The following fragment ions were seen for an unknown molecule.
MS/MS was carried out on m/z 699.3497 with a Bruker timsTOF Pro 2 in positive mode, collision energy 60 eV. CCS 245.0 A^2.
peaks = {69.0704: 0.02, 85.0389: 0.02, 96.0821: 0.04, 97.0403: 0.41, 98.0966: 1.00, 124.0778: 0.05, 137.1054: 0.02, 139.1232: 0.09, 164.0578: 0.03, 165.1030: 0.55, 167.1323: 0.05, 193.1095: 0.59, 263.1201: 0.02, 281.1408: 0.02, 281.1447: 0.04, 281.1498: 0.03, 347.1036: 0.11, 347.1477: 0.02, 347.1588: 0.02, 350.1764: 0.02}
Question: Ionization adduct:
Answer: [2M+H]+
Question: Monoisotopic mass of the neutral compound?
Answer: 349.1714
Question: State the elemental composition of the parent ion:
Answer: C34H43F4N10O2+
Question: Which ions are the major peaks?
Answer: 139.1232 C8H15N2+; 98.0966 C6H12N+; 96.0821 C6H10N+
Question: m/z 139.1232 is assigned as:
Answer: C8H15N2+
Question: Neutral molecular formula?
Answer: C17H21F2N5O
Question: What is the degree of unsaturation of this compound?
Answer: 9
Question: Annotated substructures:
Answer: urea; benzene ring; piperidine; aryl fluoride
Question: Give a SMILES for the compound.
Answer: O=C(NCCc1ccc(F)c(F)c1)N1CCC(Cn2ccnn2)CC1
